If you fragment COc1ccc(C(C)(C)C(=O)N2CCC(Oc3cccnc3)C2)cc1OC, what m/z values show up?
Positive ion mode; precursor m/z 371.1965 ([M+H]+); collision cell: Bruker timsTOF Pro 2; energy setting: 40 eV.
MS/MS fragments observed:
179.108 (100) C11H15O2+, 96.045 (18) C5H6NO+, 151.076 (7)
139.076 (3) C8H11O2+, 164.084 (3) C10H12O2+, 205.134 (2) C12H17N2O+
CCS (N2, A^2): 183.2
